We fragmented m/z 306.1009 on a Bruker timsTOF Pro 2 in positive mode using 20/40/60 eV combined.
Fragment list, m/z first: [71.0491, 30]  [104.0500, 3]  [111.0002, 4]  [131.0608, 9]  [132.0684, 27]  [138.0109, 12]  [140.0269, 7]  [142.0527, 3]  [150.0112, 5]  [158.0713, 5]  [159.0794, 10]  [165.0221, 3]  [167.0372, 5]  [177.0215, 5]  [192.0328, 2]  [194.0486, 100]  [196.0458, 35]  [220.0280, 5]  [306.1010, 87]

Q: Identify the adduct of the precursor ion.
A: [M+H]+
Q: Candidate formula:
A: C15H16ClN3O2
Q: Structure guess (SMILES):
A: O=C(CC1CCCO1)Nc1cnn(-c2ccccc2Cl)c1
